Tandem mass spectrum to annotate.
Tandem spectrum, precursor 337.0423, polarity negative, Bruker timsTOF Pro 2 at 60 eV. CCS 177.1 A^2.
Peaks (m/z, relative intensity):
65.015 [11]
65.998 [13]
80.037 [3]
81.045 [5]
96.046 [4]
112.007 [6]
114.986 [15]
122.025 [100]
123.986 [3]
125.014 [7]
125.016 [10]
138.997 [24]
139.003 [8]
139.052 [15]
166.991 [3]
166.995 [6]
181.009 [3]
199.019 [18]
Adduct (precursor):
[M-H]-
Monoisotopic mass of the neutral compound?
338.0492
Which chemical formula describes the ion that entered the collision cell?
C15H14ClN2O3S-
Write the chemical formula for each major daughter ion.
139.052 C6H7N2O2-, 138.997 C5H3N2OS-, 125.016 C7H6Cl-, 122.025 C6H4NO2-, 81.045 C4H5N2-
State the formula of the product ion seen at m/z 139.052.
C6H7N2O2-
For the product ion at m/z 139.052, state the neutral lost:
C9H7ClOS
Write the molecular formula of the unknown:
C15H15ClN2O3S
Compute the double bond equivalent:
9
Groups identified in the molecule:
ester, methoxy, thioether, benzene ring, pyrimidine, aryl chloride
Write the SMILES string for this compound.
COC(=O)c1c(SCCc2ccccc2Cl)nc(=O)[nH]c1C
